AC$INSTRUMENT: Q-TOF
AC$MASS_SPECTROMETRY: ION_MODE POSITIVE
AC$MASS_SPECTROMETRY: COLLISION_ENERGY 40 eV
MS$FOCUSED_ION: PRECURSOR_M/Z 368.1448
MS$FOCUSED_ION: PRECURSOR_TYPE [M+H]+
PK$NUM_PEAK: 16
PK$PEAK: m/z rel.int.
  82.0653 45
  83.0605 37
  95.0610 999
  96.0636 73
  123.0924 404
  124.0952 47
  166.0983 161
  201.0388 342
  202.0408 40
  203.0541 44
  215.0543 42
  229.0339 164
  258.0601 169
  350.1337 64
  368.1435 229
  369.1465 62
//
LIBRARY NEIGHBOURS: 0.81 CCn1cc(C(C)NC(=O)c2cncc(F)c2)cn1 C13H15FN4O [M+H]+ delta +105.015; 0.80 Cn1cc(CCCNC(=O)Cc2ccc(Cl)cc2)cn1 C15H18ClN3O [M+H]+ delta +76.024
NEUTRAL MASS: 367.1368
FORMULA: C15H16F3N7O
FRAGMENTS: 350.1337 C15H15F3N7+; 258.0601 C9H7F3N5O+; 229.0339 C8H4F3N4O+; 203.0541 C7H6F3N4+; 201.0388 C7H4F3N4+; 166.0983 C8H12N3O+; 83.0605 C4H7N2+
RDBE: 10
SMILES: Cc1cc(C(=O)NCCCc2cnn(C)c2)n2nc(C(F)(F)F)nc2n1
